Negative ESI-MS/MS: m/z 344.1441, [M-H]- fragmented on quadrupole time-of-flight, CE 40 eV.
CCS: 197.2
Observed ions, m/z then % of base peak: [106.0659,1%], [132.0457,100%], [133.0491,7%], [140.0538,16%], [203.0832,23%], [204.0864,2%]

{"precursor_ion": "C18H22N3O2S-", "formula": "C18H23N3O2S", "rdbe": "9", "smiles": "CCNC(=O)c1ccc(NC(=O)c2cnc(C(C)(C)C)s2)c(C)c1"}
